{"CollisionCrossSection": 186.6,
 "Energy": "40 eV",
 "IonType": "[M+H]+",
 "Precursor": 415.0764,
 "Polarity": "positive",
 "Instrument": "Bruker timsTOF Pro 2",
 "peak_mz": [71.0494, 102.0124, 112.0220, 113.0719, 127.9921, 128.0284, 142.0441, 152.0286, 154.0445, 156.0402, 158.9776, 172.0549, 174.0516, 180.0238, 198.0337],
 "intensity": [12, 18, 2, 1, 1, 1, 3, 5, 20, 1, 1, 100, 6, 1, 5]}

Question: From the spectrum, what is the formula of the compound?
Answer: C17H20Cl2N4O2S
Question: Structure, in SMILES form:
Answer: CC(C)(CNC(=O)Nc1nnc(C2CCCO2)s1)c1ccc(Cl)c(Cl)c1
